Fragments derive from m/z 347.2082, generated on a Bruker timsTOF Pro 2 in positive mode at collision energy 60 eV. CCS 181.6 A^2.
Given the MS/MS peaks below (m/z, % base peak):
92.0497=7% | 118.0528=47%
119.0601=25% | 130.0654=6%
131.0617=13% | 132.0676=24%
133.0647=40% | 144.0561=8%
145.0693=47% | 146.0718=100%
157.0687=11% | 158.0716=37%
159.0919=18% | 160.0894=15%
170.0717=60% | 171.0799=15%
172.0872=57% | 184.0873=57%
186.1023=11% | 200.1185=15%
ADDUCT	[M+H]+
NEUTRAL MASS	346.2005
FRAGMENTS	184.0873 C11H10N3+, 172.0872 C10H10N3+, 170.0717 C10H8N3+, 146.0718 C8H8N3+, 118.0528 C7H6N2+
FORMULA	C18H26N4O3
GROUPS	amide, aniline nitrogen, benzene ring, morpholine, imidazole
SMILES	CN(C)C(=O)COCC1CN(c2nc3ccccc3[nH]2)CC(C)(C)O1
